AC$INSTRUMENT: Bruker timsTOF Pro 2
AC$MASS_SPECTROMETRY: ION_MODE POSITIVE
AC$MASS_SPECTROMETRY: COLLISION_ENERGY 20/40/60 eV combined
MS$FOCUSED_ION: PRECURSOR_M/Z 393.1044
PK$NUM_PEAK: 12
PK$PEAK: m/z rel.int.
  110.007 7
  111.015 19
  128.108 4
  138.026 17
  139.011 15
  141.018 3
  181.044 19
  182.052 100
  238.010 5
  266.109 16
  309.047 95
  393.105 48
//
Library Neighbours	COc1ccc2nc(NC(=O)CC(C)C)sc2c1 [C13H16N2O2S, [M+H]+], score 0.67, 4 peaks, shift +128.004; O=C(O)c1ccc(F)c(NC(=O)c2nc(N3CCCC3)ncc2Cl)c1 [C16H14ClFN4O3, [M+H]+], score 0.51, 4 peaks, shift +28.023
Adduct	[M+H]+
Candidate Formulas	C23H18FO3P (-1.6 ppm), C19H21ClN2O3S (+2.5 ppm), C12H20F3N2O7P (+2.8 ppm), C23H12F4N2 (+8.8 ppm); 187 CHNOPSFCl formulas within 10 ppm
Formula	C19H21ClN2O3S
Groups	amide, benzene ring, morpholine, thiazole, aryl chloride
Smiles	c1cc(OCc2nc(CC(=O)N3CCOCC3C3CC3)cs2)ccc1Cl
